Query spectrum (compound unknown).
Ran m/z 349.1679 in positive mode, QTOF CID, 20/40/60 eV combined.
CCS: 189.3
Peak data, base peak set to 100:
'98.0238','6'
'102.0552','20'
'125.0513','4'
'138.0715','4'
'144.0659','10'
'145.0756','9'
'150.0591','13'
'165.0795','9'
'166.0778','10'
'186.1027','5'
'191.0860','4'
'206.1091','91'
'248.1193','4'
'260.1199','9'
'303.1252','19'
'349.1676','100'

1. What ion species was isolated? [M+H]+
2. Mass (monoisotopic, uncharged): 348.1598
3. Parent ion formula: C17H22FN4O3+
4. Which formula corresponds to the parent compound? C17H21FN4O3
5. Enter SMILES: c1cc(NC(=O)CCNC(=O)OCC)cc(F)c1-n1nc(C)cc1C
6. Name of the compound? ethyl N-(2-{[4-(3,5-dimethyl-1H-pyrazol-1-yl)-3-fluorophenyl]carbamoyl}ethyl)carbamate
